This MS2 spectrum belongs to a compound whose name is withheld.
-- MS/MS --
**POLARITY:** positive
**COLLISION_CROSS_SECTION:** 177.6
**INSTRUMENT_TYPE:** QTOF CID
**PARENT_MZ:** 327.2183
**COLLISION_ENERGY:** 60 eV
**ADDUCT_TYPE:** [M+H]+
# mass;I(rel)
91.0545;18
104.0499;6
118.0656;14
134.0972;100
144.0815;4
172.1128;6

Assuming [M+H]+, what neutral mass results? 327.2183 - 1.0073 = 326.2110 Da.
Entry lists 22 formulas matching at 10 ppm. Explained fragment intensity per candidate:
C19H26N4O +1.1 ppm, 100%
C16H27FN4O2 -2.4 ppm, 94%
C17H31N2O2P -4.0 ppm, 94%
C12H23FN10 +5.8 ppm, 100%
Tied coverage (C19H26N4O / C12H23FN10). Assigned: C19H26N4O | +1.1 ppm | RDBE 9
Peak-by-peak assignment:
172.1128 C12H14N+, loss of C7H13N3O
144.0815 C10H10N+, loss of C9H17N3O
134.0972 C9H12N+, loss of C10H15N3O
118.0656 C8H8N+, loss of C11H19N3O
104.0499 C7H6N+, loss of C12H21N3O
91.0545 C7H7+, loss of C12H20N4O; benzyl/tropylium
It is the C19H26N4O compound drawn as Cc1cnn(C2CCCN(C(=O)C(c3ccccc3)N(C)C)C2)c1.
